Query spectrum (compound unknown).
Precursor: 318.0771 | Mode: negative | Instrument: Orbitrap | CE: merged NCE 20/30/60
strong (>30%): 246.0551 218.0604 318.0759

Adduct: [M-H]-
Formula: C19H13NO4
Name: NQDI-1
Smiles: O=c1[nH]c2cccc3c2c(c1C(=O)OCC)-c1ccccc1C3=O
